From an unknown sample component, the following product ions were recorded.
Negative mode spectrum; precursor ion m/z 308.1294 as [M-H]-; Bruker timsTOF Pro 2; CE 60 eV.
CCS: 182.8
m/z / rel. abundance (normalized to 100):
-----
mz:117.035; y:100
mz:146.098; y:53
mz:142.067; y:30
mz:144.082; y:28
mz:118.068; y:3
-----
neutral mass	309.1365
precursor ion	C19H18NO3-
fragments	146.098 C10H12N-, 144.082 C10H10N-, 142.067 C10H8N-, 118.068 C8H8N-, 117.035 C8H5O-
formula	C19H19NO3
rdbe	11
groups	carboxylic acid, amide, benzene ring
smiles	Cc1ccc2c(c1)N(C(=O)Cc1ccc(C(=O)O)cc1)CCC2
